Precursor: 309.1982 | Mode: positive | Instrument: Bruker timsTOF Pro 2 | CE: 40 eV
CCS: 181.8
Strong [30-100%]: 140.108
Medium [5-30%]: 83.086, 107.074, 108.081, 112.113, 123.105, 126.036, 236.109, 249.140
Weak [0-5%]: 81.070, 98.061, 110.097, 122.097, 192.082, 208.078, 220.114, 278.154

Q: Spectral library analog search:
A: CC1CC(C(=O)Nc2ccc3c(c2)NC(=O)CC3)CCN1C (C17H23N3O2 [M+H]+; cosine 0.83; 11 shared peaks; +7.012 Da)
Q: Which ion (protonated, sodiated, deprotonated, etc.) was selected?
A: [M+H]+
Q: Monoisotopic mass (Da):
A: 308.1900
Q: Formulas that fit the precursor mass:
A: C17H25FN2O2 (+3.0 ppm), C12H23F3N6 (-8.8 ppm), C15H33O2PS (-9.6 ppm); 16 CHNOPSFCl formulas within 10 ppm
Q: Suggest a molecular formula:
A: C17H25FN2O2
Q: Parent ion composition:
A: C17H26FN2O2+
Q: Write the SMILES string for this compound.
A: C1CC(C(=O)Nc2ccc(OC(C)C)cc2F)CC(C)N1C
